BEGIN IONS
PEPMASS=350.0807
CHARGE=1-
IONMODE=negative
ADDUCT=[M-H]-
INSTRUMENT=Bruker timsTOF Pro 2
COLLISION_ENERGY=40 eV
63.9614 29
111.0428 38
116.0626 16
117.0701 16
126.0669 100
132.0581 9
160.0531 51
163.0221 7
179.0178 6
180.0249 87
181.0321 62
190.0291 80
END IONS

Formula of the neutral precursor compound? C15H17N3O5S
Structure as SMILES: c1(C(=O)O)cc2c(c(S(=O)(=O)Nc3cn(C)nc3OC)c1)CCC2
